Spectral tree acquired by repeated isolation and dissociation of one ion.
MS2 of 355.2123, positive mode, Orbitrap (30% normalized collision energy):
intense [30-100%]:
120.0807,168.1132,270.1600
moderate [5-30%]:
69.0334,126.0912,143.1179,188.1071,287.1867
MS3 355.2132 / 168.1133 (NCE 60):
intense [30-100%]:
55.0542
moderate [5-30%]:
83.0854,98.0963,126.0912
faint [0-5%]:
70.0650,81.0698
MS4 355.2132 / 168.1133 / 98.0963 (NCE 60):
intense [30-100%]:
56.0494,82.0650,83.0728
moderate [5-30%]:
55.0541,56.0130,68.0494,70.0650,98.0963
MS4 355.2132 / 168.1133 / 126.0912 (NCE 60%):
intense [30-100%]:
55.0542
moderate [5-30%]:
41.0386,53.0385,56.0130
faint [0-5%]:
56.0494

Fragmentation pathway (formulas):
C20H27N4O2+, minus C12H13NO gives C8H14N3O+, minus C2H2N2O gives C6H12N+
C20H27N4O2+, minus C12H13NO gives C8H14N3O+, minus CH2N2 gives C7H12NO+
adduct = [M+H]+
formula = C20H26N4O2
smiles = O=C(NC(Cc1ccccc1)c1nnc(N2CCCCCC2)o1)C1CC1
